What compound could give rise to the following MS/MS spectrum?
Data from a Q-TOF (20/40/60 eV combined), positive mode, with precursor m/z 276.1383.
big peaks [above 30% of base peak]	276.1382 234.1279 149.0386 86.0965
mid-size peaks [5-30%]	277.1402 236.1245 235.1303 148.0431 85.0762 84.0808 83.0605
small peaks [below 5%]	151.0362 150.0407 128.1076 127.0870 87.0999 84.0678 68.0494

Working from [M+H]+: M = 276.1383 - 1.0073 = 275.1310 Da.
Of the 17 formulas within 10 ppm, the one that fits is C11H21N3O3S (+2.4 ppm, RDBE 3).
Consistent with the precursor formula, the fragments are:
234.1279 C9H20N3O2S+, loss of ketene (C2H2O)
149.0386 C4H9N2O2S+, loss of C7H13NO
148.0431 C5H10NO2S+, loss of C6H12N2O
86.0965 C5H12N+, loss of C6H10N2O3S
85.0762 C4H9N2+, loss of C7H13NO3S
84.0808 C5H10N+, loss of C6H12N2O3S; tetrahydropyridinium (piperidine type)
83.0605 C4H7N2+, loss of C7H15NO3S
68.0494 C4H6N+, loss of C7H16N2O3S
Bond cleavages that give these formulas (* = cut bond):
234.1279 *N1CCN(S(=O)(=O)N2CCCCC2)CC1
149.0386 *N1CCN(S(*)(=O)=O)CC1
148.0431 *S(=O)(=O)N1CCCCC1
86.0965 *N1CCCCC1
We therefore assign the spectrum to CC(=O)N1CCN(S(=O)(=O)N2CCCCC2)CC1, a compound of formula C11H21N3O3S.
